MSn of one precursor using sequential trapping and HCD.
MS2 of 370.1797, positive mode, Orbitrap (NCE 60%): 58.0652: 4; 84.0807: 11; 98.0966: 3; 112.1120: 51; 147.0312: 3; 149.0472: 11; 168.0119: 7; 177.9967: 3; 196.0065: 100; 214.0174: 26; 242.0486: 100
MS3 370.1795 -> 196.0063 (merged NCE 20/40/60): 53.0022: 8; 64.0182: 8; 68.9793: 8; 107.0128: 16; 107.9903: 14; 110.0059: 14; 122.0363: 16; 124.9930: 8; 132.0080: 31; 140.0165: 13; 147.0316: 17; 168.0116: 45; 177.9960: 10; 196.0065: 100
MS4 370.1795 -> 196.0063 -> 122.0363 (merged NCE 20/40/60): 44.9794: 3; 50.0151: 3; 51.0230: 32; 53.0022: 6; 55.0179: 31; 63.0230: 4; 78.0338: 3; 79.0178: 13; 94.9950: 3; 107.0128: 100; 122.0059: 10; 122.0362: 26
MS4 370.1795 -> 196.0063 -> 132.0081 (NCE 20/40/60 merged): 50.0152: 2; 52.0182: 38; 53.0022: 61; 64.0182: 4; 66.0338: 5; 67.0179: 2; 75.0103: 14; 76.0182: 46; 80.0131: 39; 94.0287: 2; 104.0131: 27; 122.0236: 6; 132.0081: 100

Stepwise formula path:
C17H28N3O4S+ -(C9H22N2O)-> C8H6NO3S+
How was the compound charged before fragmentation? [M+H]+
So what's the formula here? C17H27N3O4S
What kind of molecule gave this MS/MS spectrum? Benzene and substituted derivatives / Benzoic acids and derivatives
What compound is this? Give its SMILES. CCN1CCCC1CNC(=O)c1cc(S(=O)(=O)CC)c(N)cc1OC
Name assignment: amisulpride
